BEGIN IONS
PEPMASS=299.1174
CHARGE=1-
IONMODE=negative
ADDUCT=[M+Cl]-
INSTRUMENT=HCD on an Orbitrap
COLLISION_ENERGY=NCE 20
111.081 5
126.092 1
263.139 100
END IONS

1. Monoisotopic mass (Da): 264.1474
2. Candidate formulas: C7H20N8OS (-0.3 ppm), C11H21FN2O4 (-2.0 ppm), C14H20N2O3 (+2.3 ppm), C12H22F2N2S (+3.1 ppm), C12H25O4P (-4.0 ppm); 6 CHNOPSFCl formulas within 5 ppm
3. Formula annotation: C14H20N2O3
4. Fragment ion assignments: 263.139 C14H19N2O3-; 111.081 C7H11O-
5. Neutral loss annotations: ClH (hydrogen chloride) to 263.139
6. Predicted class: Benzenoids > Benzene and substituted derivatives
7. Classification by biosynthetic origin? Amino acids and Peptides / Small peptides
8. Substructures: amide, benzene ring
9. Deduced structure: O=C(CCCCCCC(=O)Nc1ccccc1)NO
10. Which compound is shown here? Vorinostat
